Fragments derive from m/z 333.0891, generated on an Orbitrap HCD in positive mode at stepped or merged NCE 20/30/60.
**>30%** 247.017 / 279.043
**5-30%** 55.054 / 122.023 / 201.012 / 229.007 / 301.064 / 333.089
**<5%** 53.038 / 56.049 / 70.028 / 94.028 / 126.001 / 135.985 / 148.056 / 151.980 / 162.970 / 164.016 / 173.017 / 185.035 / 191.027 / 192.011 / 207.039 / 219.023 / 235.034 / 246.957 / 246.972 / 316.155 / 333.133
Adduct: [M+H]+
Formula: C16H16N2O4S
Groups: ester; amide; methoxy; pyridine; thiophene
Smiles: COC(=O)c1ccsc1NC(=O)c1ccnc(OCC2CC2)c1
